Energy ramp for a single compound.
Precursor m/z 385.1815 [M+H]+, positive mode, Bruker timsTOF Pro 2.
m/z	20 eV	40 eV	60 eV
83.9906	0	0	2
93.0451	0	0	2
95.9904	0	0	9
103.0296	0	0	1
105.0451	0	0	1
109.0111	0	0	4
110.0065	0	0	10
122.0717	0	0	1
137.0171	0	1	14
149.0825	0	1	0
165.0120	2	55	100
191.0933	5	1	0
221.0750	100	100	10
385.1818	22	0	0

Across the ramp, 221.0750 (C11H13N2OS+) is the base peak at the low end and 165.0120 (C7H5N2OS+) at the high end.
{"formula": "C19H24N6OS", "smiles": "c1c(C(=O)N2CCN(c3ncccn3)CC2)sc2c1c(C)nn2CC(C)C"}
